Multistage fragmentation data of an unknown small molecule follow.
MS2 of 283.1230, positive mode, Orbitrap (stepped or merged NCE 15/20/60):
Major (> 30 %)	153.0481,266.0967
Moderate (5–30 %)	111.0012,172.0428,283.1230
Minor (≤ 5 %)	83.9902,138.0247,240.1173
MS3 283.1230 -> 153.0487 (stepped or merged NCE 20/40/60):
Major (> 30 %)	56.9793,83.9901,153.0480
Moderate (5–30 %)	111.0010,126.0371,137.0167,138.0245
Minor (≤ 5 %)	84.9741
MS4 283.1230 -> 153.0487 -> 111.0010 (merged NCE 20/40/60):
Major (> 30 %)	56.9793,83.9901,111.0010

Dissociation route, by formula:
C12H19N4O2S+ -(C5H10N2O2)-> C7H9N2S+ -(C3H6)-> C4H3N2S+
{"adduct": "[M+H]+", "formula": "C12H18N4O2S", "smiles": "CC(C)c1nc(C(=O)NC2CCN(C(N)=O)C2)cs1", "name": "N-(1-carbamoylpyrrolidin-3-yl)-2-(propan-2-yl)-1,3-thiazole-4-carboxamide"}
